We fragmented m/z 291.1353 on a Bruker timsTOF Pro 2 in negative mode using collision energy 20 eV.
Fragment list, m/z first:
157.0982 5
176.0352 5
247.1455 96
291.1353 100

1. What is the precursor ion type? [M-H]-
2. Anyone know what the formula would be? C15H20N2O4
3. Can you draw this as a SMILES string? c1(CNC(=O)N(C)C2CCOCC2)ccc(C(=O)O)cc1
4. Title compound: 4-({[methyl(oxan-4-yl)carbamoyl]amino}methyl)benzoic acid
